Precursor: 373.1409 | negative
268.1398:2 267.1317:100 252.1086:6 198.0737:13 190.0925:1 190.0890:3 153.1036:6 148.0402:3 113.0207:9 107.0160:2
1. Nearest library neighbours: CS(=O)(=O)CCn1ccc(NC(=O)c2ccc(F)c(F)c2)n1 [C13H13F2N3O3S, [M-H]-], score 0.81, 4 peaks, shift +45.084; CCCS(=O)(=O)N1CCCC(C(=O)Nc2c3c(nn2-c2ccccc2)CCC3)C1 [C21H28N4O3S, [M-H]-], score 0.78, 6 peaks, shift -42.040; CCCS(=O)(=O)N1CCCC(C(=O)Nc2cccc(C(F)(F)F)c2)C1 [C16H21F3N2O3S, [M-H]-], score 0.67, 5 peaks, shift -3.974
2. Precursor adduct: [M-H]-
3. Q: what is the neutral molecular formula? C17H24F2N2O3S
4. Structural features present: amide, sulfonamide, benzene ring, piperidine, aryl fluoride
5. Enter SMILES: CCCS(=O)(=O)N1CCCC(C(=O)NC(C)c2ccc(F)c(F)c2)C1
6. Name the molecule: N-[1-(3,4-difluorophenyl)ethyl]-1-(propane-1-sulfonyl)piperidine-3-carboxamide
7. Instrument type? Bruker timsTOF Pro 2
8. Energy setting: 40 eV
9. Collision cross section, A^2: 182.4
